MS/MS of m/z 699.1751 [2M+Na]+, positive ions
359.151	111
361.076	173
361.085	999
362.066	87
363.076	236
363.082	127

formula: C15H16ClFN4O2
rdbe: 9
instrument: Bruker timsTOF Pro 2
collision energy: 20 eV
ccs: 241.8
